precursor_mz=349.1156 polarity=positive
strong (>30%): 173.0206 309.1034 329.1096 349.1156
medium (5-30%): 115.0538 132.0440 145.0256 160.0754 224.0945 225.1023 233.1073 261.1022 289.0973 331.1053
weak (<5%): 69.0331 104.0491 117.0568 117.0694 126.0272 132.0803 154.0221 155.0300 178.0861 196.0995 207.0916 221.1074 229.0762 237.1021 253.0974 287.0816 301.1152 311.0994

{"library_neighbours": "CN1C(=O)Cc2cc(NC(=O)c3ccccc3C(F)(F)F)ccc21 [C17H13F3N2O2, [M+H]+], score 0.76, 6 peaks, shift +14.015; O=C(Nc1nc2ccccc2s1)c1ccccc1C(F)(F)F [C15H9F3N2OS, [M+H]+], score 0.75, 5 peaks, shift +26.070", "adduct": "[M+H]+", "neutral_mass": "348.1086", "formula": "C18H15F3N2O2", "neutral_losses": "H2O (water) to 331.1053, FH (hydrogen fluoride) to 329.1096", "smiles": "O=C(Nc1cccc(N2CCCC2=O)c1)c1ccc(C(F)(F)F)cc1", "instrument": "Orbitrap ID-X, MSn scans merged into one pseudo-MS2", "collision_energy": "NCE 20/30/40/60 merged"}
